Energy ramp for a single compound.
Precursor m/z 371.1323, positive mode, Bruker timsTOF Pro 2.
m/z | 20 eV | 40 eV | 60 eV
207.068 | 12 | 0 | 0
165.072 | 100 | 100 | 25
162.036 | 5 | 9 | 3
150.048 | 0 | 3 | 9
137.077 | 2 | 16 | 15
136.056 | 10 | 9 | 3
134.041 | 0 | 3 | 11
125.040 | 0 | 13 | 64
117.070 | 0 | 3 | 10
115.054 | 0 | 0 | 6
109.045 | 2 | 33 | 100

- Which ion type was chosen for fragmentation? [M+H]+
- Label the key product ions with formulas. 207.068 C9H8FN4O+, 134.041 C8H5FN+, 125.040 C7H6FO+, 117.070 C9H9+, 109.045 C7H6F+
- What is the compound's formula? C19H16F2N4O2
- Any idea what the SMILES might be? O=C(NC1CCCOc2cc(F)ccc21)c1cn(-c2ccc(F)cc2)nn1
